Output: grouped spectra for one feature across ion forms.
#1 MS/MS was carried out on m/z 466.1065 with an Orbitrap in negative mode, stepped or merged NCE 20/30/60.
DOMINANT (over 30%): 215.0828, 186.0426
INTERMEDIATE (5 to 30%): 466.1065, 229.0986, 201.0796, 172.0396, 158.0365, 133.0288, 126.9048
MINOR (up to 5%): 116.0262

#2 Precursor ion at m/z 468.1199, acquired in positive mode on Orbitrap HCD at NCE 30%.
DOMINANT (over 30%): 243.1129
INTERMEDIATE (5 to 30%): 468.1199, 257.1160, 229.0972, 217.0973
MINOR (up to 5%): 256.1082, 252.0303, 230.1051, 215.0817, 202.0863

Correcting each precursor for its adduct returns 467.1138 from 466.1065 as [M-H]-; 467.1126 from 468.1199 as [M+H]+.
1. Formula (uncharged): C21H20F3N3O4S
2. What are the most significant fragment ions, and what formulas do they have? from the [M+H]+ precursor, 243.1129 C14H15N2O2+; 230.1051 C13H14N2O2+; 229.0972 C13H13N2O2+; 217.0973 C12H13N2O2+
3. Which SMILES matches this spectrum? c1cc(-c2ccc(=O)n(CCNS(=O)(=O)c3ccccc3C(F)(F)F)n2)ccc1OCC
